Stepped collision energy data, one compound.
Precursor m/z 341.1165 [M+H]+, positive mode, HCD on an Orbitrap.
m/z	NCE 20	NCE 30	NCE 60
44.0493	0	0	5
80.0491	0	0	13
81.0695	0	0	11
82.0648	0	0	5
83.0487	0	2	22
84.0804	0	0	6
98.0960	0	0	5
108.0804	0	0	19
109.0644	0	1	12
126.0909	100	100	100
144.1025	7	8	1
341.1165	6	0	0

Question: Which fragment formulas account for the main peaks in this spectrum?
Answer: 126.0909 C7H12NO+, 109.0644 C7H9O+, 108.0804 C7H10N+, 83.0487 C5H7O+, 81.0695 C6H9+, 80.0491 C5H6N+
Question: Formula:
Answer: C15H20N2O5S
Question: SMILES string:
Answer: c1cc(NC(=O)N2CCCC(CC(=O)O)C2)ccc1S(C)(=O)=O
